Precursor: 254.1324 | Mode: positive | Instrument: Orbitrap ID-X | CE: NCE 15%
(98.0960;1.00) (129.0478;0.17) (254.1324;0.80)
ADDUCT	[M+H]+
NEUTRAL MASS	253.1249
CANDIDATE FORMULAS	C12H19N3OS (+0.9 ppm), C11H21ClFNO2 (+2.5 ppm), C10H21FNO3P (+3.2 ppm), C9H20FN3O2S (-3.6 ppm); 5 CHNOPSFCl formulas within 5 ppm
FORMULA	C12H19N3OS
PRECURSOR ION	C12H20N3OS+
FRAGMENTS	129.0478 C5H9N2S+; 98.0960 C6H12N+
GROUPS	amide; secondary amine; pyrrolidine; thiazole
SMILES	C1CCNC1(CC)C(=O)Nc1nc(C)c(C)s1
